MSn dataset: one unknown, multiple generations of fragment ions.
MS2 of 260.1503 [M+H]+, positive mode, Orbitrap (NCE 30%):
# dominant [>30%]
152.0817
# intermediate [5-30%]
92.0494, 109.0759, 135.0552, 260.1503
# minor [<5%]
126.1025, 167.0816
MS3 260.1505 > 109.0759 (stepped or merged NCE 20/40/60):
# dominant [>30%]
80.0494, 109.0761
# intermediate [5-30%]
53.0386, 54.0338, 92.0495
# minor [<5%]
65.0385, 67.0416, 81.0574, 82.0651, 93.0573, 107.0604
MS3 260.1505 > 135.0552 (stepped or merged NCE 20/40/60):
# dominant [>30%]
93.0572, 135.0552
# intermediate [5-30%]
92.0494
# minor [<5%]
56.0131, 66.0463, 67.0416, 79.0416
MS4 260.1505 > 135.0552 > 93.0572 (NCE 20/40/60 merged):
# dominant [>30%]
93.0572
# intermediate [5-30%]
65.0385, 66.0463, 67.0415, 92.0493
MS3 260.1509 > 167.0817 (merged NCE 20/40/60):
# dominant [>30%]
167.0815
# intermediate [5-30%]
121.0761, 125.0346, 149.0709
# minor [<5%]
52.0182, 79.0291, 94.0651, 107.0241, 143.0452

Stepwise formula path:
C13H18N5O+ -(C7H9N3O)-> C6H9N2+
C13H18N5O+ -(C6H11N3)-> C7H7N2O+ -(CNO)-> C6H7N+
Formula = C13H17N5O
Smiles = Cc1nn(C)c(C)c1NC(=O)NCc1cccnc1
